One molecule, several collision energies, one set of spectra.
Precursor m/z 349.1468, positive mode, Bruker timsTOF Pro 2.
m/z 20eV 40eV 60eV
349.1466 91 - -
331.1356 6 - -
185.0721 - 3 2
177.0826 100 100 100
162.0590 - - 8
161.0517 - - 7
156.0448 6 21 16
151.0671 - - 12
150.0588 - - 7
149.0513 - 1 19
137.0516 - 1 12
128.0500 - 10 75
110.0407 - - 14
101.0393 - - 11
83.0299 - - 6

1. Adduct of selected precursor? [M+H]+
2. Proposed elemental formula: C20H17FN4O
3. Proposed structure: Cn1c(CCNC(=O)c2ccc3ncccc3c2)nc2c(F)cccc21
